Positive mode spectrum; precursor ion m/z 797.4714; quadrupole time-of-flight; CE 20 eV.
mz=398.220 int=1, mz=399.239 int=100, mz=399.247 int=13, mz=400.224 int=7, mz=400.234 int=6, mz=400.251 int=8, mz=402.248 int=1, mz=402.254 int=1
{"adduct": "[2M+H]+", "formula": "C22H30N4O3"}
